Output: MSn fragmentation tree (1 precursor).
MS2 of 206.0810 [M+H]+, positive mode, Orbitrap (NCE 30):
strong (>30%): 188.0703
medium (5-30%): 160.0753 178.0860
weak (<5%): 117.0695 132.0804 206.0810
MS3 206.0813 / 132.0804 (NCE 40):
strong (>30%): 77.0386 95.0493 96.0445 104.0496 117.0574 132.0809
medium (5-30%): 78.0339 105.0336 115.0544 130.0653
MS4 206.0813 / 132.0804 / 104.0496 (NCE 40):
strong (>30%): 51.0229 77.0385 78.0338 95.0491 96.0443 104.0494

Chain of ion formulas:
C11H12NO3+, minus C2H2O3 gives C9H10N+, minus C2H4 gives C7H6N+
MolecularFormula: C11H11NO3
Best-matching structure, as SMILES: O=C(O)c1cccc(N2CCCC2=O)c1
